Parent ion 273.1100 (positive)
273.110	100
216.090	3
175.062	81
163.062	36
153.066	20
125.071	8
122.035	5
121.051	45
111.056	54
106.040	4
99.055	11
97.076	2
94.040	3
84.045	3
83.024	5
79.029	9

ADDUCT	[M+H]+
FORMULA	C12H12N6O2
PRECURSOR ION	C12H13N6O2+
SMILES	Cc1noc(CCCc2nc(-c3cnccn3)no2)n1
INSTRUMENT	Bruker timsTOF Pro 2
COLLISION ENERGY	20/40/60 eV combined
CCS	154.2
